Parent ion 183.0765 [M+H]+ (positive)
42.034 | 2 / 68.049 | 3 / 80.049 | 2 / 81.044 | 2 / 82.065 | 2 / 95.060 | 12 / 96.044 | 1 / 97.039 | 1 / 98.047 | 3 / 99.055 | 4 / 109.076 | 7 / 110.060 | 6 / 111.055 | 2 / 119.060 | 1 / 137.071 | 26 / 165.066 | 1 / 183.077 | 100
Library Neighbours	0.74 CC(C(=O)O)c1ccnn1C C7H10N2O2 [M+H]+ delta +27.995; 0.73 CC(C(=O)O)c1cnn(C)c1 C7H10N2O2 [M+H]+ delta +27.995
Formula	C8H10N2O3
Fragments	137.071 C7H9N2O+; 109.076 C6H9N2+; 95.060 C5H7N2+
Smiles	Cn1cc(OC2(C(=O)O)CC2)cn1
Instrument	Orbitrap ID-X
Collision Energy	NCE 20%
